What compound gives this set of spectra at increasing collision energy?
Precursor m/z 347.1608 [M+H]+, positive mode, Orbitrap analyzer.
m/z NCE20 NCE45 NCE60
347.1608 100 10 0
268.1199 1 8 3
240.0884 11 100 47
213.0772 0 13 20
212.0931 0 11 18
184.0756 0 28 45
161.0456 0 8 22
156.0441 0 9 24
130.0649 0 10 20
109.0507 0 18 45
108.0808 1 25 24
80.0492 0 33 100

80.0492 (C5H6N+) becomes the base peak at high energy, while 347.1608 (C19H19N6O+) holds that role at low energy.
FORMULA	C19H18N6O
SMILES	CC1=C(C(=O)Nc2ccccc2C)C(c2cccnc2)n2ncnc2N1
NAME	5-methyl-N-(2-methylphenyl)-7-(pyridin-3-yl)-4,7-dihydro[1,2,4]triazolo[1,5-a]pyrimidine-6-carboxamide
